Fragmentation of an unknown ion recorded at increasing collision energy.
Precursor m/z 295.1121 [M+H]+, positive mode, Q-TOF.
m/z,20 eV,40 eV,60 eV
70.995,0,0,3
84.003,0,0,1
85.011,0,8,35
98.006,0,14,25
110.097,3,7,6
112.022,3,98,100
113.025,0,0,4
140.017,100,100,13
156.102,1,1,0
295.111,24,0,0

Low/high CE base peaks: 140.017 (C6H6NOS+) / 112.022 (C5H6NS+).
Which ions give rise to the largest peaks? 140.017 C6H6NOS+, 112.022 C5H6NS+, 98.006 C4H4NS+
MolecularFormula: C14H18N2O3S
Any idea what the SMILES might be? s1cnc(CCC(=O)N2CC3CCCC3C2C(=O)O)c1
